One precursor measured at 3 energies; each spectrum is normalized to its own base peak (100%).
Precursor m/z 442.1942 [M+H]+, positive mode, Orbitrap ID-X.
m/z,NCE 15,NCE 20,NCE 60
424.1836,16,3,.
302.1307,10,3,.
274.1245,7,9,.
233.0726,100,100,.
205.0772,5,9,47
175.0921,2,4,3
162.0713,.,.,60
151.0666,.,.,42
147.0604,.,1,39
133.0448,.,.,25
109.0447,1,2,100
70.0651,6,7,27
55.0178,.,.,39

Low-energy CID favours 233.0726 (C12H10FN2O2+), whereas high-energy CID favours 109.0447 (C7H6F+).
Fragments: 424.1836 C24H24F2N3O2+, 233.0726 C12H10FN2O2+, 205.0772 C11H10FN2O+, 162.0713 C10H9FN+, 151.0666 C8H8FN2+, 147.0604 C10H8F+, 133.0448 C9H6F+, 109.0447 C7H6F+
Formula: C24H25F2N3O3
Smiles: Cc1cc(-c2noc(CCC(=O)N3CCCC3CC(O)c3ccc(F)cc3)n2)ccc1F
